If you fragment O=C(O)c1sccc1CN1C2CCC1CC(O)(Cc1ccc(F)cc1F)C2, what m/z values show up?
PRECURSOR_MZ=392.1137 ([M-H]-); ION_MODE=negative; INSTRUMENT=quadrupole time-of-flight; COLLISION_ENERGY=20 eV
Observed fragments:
[127.036, 1000][C7H5F2-] [220.080, 93][C12H14NOS-] [310.108, 86][C16H18F2NOS-] [328.119, 525] [330.115, 339][C19H18F2NS-] [348.125, 31][C19H20F2NOS-] [392.115, 667][C20H20F2NO3S-]
Ion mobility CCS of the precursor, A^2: 185.5
